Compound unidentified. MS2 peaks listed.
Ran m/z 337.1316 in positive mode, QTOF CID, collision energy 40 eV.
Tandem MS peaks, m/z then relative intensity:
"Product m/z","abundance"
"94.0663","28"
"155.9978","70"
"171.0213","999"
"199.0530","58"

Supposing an [M+H]+ ion, M works out to 337.1316 - 1.0073 = 336.1243 Da.
The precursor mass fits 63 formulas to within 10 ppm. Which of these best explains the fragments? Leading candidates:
C12H18F2N4O5 -0.6 ppm, 100%
C17H21ClN2O3 +0.8 ppm, 100%
C15H17FN4O4 +2.8 ppm, 100%
Explained-intensity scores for C17H21ClN2O3 and C12H18F2N4O5 are indistinguishable; the molecular formula is C17H21ClN2O3 (+0.8 ppm, RDBE 8).
Fragment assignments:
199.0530 C10H12ClO2+, loss of C7H10N2O
171.0213 C8H8ClO2+, loss of C9H14N2O
155.9978 C7H5ClO2+, loss of C10H17N2O
Which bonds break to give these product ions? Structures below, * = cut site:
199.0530 *Cc1cc(Cl)c(OCC)c(OC)c1
155.9978 *Oc1c(Cl)cc(*)cc1OC
The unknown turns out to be N-[(3-chloro-4-ethoxy-5-methoxyphenyl)methyl]-1-cyanocyclopentane-1-carboxamide; its formula is C17H21ClN2O3 and its SMILES is N#CC1(C(=O)NCc2cc(Cl)c(OCC)c(OC)c2)CCCC1.
